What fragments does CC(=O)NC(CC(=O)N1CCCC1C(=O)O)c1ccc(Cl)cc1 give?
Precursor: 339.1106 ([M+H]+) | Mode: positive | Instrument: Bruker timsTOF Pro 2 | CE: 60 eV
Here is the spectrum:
mz	intensity	Annotation
68.0496	0.04	C4H6N+
70.0654	0.54	C4H8N+
77.0391	0.09	C6H5+
101.0388	0.33	C8H5+
102.0468	0.46	C8H6+
113.0159	0.13	C6H6Cl+
114.0553	0.22	C5H8NO2+
116.0708	0.06	C5H10NO2+
137.0160	0.78	C8H6Cl+
140.0267	1.00	C7H7ClN+
165.0112	0.31	C9H6ClO+
